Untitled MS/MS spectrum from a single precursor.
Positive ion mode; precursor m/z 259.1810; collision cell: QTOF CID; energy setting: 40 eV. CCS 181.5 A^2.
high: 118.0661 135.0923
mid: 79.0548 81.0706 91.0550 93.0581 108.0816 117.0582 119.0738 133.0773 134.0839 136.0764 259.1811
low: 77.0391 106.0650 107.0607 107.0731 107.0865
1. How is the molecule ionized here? [M+H]+
2. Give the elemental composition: C16H22N2O
3. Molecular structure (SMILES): O=C(CCC1CCCC1)Nc1ccc2c(c1)CCN2
